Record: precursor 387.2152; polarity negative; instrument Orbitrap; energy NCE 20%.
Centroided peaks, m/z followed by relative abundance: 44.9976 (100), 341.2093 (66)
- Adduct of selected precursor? [M+HCOO]-
- State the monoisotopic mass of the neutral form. 342.2168
- What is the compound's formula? C18H26N6O
- Present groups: amide, pyridine
- Proposed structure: CCC(CC)C(=O)NCCNc1ccc(Nc2cccc(C)n2)nn1
